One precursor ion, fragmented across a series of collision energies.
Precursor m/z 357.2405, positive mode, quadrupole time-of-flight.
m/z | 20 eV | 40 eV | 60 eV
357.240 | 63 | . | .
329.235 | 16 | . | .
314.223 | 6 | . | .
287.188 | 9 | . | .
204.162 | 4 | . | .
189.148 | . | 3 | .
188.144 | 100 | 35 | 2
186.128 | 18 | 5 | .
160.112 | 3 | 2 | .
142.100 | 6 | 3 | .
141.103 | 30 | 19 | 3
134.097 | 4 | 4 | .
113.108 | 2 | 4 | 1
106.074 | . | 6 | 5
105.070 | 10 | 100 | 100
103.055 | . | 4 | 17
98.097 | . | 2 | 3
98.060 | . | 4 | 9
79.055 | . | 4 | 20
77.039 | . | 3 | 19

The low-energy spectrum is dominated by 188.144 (C13H18N+), the high-energy spectrum by 105.070 (C8H9+).
1. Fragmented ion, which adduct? [M+H]+
2. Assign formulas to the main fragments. 188.144 C13H18N+, 186.128 C13H16N+, 141.103 C7H13N2O+, 105.070 C8H9+, 103.055 C8H7+, 79.055 C6H7+, 77.039 C6H5+
3. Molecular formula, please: C19H28N6O
4. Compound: N-[1-(2-phenylethyl)piperidin-4-yl]-2-[5-(propan-2-yl)-1H-1,2,3,4-tetrazol-1-yl]acetamide
5. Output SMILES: CC(C)c1nnnn1CC(=O)NC1CCN(CCc2ccccc2)CC1
